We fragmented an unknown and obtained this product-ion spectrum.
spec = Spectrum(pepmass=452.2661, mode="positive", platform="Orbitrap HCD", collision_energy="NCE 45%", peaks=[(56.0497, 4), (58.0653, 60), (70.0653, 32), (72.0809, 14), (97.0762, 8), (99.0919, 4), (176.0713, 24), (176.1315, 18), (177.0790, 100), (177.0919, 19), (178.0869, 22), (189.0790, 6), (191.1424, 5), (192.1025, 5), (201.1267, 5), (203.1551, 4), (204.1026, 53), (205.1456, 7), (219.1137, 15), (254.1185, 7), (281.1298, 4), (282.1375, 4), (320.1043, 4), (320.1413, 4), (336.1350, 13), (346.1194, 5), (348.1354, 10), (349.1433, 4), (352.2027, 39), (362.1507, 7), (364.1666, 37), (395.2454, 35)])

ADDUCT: [M+H]+
FORMULA: C25H33N5O3
SMILES: c1cc(C2=NN(C(=O)NC)C(C)Cc3cc(OC)c(OC)cc32)ccc1N1CCN(C)CC1
NAME: (rac)-BAY1238097
